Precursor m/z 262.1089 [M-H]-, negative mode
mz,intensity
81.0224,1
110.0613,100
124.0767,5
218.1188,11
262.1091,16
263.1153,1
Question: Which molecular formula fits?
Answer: C14H17NO4
Question: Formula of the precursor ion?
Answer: C14H16NO4-
Question: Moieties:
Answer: carboxylic acid, amide, furan
Question: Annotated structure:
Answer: Cc1oc(CNC(=O)CC2C=CCC2)cc1C(=O)O
Question: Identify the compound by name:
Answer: 5-{[2-(cyclopent-2-en-1-yl)acetamido]methyl}-2-methylfuran-3-carboxylic acid
Question: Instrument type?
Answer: Bruker timsTOF Pro 2
Question: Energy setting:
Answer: 20 eV
Question: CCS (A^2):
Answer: 174.1
